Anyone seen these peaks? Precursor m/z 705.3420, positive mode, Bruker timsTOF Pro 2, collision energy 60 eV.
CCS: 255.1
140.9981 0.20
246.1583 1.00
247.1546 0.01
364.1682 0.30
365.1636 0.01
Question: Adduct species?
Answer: [2M+Na]+
Question: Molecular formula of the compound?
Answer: C16H27N3O3S
Question: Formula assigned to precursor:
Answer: C32H54N6NaO6S2+
Question: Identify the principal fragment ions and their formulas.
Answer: 246.1583 C12H21N3NaO+, 140.9981 C4H6NaO2S+
Question: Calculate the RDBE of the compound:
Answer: 5
Question: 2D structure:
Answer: CC(C)CC(=O)Nc1cc(C(C)(C)C)nn1C1CCS(=O)(=O)C1
Question: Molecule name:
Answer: N-[3-tert-butyl-1-(1,1-dioxo-1lambda6-thiolan-3-yl)-1H-pyrazol-5-yl]-3-methylbutanamide
